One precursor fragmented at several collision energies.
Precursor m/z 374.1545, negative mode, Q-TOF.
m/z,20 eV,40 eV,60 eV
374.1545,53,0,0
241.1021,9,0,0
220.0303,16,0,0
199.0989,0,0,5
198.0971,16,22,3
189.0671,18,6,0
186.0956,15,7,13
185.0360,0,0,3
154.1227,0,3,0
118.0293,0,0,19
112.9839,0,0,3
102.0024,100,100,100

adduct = [M-H]-
formula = C19H25N3O3S
smiles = COc1cccc(-c2noc(CSCC(=O)NC3CCCCC3C)n2)c1
